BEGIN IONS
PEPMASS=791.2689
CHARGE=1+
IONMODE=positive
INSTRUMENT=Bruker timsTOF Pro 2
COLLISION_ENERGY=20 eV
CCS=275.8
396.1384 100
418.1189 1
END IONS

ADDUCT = [2M+H]+
FORMULA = C21H21N3O3S
